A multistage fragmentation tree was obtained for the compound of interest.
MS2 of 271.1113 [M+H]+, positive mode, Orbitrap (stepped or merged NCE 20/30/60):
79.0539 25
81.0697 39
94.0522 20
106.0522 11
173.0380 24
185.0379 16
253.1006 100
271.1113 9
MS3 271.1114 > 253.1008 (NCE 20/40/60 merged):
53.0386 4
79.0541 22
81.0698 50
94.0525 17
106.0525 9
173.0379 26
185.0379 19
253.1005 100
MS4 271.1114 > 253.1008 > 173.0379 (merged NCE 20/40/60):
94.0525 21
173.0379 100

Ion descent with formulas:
C12H19N2O3S+ -(H2O)-> C12H17N2O2S+ -(C6H8)-> C6H9N2O2S+
{"formula": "C12H18N2O3S", "smiles": "CS(=O)(=O)c1ccc(NCC2(O)CCCC2)nc1"}
